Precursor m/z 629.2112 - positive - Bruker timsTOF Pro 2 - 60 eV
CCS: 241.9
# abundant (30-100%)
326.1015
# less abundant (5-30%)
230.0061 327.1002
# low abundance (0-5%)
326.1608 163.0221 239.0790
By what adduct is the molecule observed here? [2M+Na]+. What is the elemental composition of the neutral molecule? C14H19F2NO2S. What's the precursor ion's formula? C28H38F4N2NaO4S2+.
